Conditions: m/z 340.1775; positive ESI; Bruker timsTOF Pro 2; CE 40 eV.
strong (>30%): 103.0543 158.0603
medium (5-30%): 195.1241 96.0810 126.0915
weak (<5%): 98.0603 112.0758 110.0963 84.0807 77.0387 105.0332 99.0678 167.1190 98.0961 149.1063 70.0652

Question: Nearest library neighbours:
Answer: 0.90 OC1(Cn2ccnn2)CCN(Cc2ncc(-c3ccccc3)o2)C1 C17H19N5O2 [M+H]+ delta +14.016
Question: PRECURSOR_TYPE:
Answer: [M+H]+
Question: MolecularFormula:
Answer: C18H21N5O2
Question: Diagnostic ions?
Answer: 84.0807 = tetrahydropyridinium (piperidine type); 77.0387 = phenyl
Question: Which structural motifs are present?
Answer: alcohol; tertiary amine; benzene ring; piperidine
Question: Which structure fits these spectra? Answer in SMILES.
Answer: OC1(Cn2ccnn2)CCCN(Cc2ncc(-c3ccccc3)o2)C1
Question: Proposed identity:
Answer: 1-[(5-phenyl-1,3-oxazol-2-yl)methyl]-3-[(1H-1,2,3-triazol-1-yl)methyl]piperidin-3-ol
